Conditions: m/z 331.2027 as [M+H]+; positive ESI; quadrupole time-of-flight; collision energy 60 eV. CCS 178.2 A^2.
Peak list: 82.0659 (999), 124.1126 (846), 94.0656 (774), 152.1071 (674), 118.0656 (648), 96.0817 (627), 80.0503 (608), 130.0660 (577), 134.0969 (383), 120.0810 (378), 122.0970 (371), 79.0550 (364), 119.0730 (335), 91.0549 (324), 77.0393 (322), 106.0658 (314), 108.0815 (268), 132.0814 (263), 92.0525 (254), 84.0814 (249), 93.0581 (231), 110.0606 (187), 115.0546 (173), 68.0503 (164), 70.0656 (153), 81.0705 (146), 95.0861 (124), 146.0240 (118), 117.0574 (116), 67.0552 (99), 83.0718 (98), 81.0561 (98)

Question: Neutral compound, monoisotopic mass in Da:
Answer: 330.1943
Question: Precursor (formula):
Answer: C19H27N2O3+
Question: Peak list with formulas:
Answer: 152.1071 C9H14NO+, 124.1126 C8H14N+, 118.0656 C8H8N+, 94.0656 C6H8N+, 82.0659 C5H8N+
Question: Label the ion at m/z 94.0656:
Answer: C6H8N+
Question: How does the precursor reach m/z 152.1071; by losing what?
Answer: C10H13NO2
Question: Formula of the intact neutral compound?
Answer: C19H26N2O3
Question: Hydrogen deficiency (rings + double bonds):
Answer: 8
Question: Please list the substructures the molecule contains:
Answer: ester; amide; methoxy; tertiary amine; benzene ring; piperidine
Question: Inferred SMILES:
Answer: CCN(C(=O)C1CCN(C2CC2)CC1)c1ccccc1C(=O)OC
Question: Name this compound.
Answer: methyl 2-(N-ethyl-1-cyclopropylpiperidine-4-amido)benzoate
